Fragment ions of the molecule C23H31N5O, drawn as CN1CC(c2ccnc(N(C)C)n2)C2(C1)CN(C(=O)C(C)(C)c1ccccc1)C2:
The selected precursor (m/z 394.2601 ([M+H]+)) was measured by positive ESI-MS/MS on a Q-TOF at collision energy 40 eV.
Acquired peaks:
91.0548 : 22 / 119.0859 : 79 / 174.1028 : 100 / 176.1183 : 7 / 188.1186 : 70 / 200.1183 : 6 / 203.1303 : 5 / 205.1451 : 6 / 231.1606 : 9 / 337.2027 : 5 / 351.2189 : 7 / 394.2604 : 13
